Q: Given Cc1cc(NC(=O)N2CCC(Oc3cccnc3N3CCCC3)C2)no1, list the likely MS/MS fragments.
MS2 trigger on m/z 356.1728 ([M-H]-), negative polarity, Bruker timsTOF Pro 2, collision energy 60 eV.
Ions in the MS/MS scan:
163.087:100[C9H11N2O-] 108.033:61 109.041:17[C5H5N2O-] 135.056:8[C7H7N2O-] 121.040:7[C6H5N2O-] 135.063:3 133.038:2
CCS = 188.8
